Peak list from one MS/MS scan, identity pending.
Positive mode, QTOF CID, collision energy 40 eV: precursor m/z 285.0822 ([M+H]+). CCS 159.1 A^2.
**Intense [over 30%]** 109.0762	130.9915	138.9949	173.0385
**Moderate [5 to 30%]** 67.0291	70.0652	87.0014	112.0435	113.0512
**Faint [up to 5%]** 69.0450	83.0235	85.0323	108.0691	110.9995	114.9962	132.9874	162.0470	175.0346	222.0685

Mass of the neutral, [M+H]+ basis: 285.0822 - 1.0073 = 284.0749 Da
Formula: C11H13FN4O2S, +2.1 ppm, RDBE 7 (one of 38 candidates at 10 ppm).
Main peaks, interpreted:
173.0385 C6H9N2O2S+, loss of C5H5FN2
130.9915 C3H3N2O2S+, loss of C8H11FN2
113.0512 C5H6FN2+, loss of C6H8N2O2S
109.0762 C6H9N2+, loss of C5H5FN2O2S
87.0014 C2H3N2S+, loss of C9H11FN2O2
Interpreted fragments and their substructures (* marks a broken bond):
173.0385 *S(=O)(=O)c1cn(C(C)C)cn1
130.9915 *n1cnc(S(*)(=O)=O)c1
113.0512 *Nc1ncccc1F
109.0762 *c1cn(C(C)C)cn1
Thus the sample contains N-(3-fluoropyridin-2-yl)-1-(propan-2-yl)-1H-imidazole-4-sulfonamide (C11H13FN4O2S), drawn as CC(C)n1cnc(S(=O)(=O)Nc2ncccc2F)c1.
